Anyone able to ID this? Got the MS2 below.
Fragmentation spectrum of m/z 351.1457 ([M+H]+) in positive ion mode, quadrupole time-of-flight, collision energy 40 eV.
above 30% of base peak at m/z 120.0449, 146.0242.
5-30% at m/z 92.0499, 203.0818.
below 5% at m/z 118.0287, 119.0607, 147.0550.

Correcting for [M+H]+, the parent compound comes out at 351.1457 - 1.0073 = 350.1384 Da.
My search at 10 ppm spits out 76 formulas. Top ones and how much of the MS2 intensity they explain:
C12H18N10OS -0.4 ppm, 100%
C19H18N4O3 +1.5 ppm, 100%
C16H19FN4O4 -1.7 ppm, 100%
Rather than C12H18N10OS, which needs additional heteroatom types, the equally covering C19H18N4O3 is selected (+1.5 ppm, RDBE 13).
With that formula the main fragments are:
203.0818 C11H11N2O2+, loss of C8H8N2O
147.0550 C8H7N2O+, loss of C11H12N2O2
146.0242 C8H4NO2+, loss of C11H15N3O
120.0449 C7H6NO+, loss of C12H13N3O2
92.0499 C6H6N+, loss of C13H13N3O3
Interpreted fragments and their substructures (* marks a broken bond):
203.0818 *C(=O)c1ccc(NC(=O)NC2CC2)cc1
147.0550 *N1CC(=O)Nc2ccccc21
146.0242 *C(=O)Nc1ccc(C(*)=O)cc1
Everything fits O=C1CN(C(=O)c2ccc(NC(=O)NC3CC3)cc2)c2ccccc2N1, a C19H18N4O3 molecule.
